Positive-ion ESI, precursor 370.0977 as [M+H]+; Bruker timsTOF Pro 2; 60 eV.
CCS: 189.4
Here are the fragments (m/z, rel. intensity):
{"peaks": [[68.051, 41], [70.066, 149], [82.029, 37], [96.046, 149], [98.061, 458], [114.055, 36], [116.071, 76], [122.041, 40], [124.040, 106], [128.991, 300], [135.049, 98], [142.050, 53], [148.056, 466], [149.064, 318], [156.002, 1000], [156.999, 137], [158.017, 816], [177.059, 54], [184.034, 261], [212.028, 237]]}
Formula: C16H17ClFN3O4
Smiles: O=C(O)C1CCN(C(=O)NC2CCN(c3ccc(F)c(Cl)c3)C2=O)C1
